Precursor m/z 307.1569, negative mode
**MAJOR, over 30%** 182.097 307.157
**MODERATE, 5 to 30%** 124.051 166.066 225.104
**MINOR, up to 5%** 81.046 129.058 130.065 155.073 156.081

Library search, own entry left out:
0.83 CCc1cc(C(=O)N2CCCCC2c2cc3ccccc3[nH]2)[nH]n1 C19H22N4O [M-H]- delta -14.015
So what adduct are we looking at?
[M-H]-
What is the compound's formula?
C18H20N4O
Annotated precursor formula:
C18H19N4O-
Assigned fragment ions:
225.104 C14H13N2O-; 182.097 C13H12N-; 124.051 C5H6N3O-
Inferred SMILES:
Cn1nccc1C(=O)N1CCCCC1c1cc2ccccc2[nH]1
Instrument:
Bruker timsTOF Pro 2
Which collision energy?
20/40/60 eV combined
Collision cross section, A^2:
175.9
